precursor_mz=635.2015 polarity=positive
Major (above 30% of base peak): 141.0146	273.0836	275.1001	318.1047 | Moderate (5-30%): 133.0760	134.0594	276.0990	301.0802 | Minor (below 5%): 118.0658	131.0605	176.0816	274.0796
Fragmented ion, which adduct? [2M+H]+. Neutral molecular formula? C16H13F2N3O2. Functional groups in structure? amide; urea; benzene ring; aryl fluoride. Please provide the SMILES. NC(=O)N1CCc2cc(NC(=O)c3c(F)cccc3F)ccc21. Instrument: Bruker timsTOF Pro 2. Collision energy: 60 eV. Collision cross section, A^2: 239.9.
